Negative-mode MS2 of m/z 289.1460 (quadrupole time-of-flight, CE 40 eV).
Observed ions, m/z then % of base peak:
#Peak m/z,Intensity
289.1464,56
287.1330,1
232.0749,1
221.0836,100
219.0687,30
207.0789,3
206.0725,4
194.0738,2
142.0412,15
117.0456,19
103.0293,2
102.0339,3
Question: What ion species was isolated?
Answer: [M-H]-
Question: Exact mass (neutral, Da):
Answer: 290.1531
Question: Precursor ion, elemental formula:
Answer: C18H17N4-
Question: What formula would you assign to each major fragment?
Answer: 221.0836 C13H9N4-, 219.0687 C13H7N4-, 206.0725 C13H8N3-, 142.0412 C8H4N3-
Question: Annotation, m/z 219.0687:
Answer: C13H7N4-
Question: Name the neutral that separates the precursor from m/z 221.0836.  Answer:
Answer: C5H8
Question: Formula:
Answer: C18H18N4
Question: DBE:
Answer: 12
Question: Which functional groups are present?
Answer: benzene ring; pyridine; pyrimidine
Question: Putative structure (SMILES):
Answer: c1cncc(-c2nc(NC3CCCC3)c3ccccc3n2)c1
